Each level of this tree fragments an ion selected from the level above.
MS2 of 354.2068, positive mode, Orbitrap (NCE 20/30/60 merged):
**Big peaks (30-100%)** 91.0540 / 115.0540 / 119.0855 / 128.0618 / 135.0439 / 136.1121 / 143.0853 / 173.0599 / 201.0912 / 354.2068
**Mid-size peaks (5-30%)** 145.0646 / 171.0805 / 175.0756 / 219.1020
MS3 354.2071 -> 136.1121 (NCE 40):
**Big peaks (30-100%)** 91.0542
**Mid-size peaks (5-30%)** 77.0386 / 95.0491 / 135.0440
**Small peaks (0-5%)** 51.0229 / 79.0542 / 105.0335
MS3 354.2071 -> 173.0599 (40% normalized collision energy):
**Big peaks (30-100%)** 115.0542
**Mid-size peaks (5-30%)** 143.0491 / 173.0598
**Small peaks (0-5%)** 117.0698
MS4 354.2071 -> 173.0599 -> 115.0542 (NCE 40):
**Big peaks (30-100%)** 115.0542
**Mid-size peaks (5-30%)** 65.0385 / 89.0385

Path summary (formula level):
C22H28NO3+ -(C13H14O3)-> C9H14N+
C22H28NO3+ -(C11H19NO)-> C11H9O2+ -(C2H2O2)-> C9H7+
{"adduct": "[M+H]+", "formula": "C22H27NO3", "smiles": "CC(CNCC1(c2ccc3c(c2)OCO3)CCOCC1)c1ccccc1"}
